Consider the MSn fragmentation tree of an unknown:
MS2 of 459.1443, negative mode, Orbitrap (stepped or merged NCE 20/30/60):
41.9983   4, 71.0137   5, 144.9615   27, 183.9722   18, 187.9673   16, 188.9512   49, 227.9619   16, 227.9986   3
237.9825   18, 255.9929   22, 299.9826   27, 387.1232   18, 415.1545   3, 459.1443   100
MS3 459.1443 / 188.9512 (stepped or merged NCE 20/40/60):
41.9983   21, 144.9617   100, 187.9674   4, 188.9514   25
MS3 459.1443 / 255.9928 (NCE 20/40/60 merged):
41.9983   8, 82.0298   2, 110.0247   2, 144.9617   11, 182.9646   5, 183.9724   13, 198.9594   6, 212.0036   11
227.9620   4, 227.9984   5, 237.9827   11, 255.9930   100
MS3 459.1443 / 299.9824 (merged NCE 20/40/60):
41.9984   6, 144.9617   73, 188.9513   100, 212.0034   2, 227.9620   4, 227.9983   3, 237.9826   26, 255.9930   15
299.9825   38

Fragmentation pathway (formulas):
C21H29Cl2N2O5-, minus C10H21NO3 gives C11H8Cl2NO2-
C21H29Cl2N2O5-, minus C9H21NO gives C12H8Cl2NO4-
Precursor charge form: [M-H]-
Q: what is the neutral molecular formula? C21H30Cl2N2O5
Structure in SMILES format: CCCCCN(CCCOC)C(=O)C(CCC(=O)O)NC(=O)c1ccc(Cl)c(Cl)c1
Which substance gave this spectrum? Loxiglumide
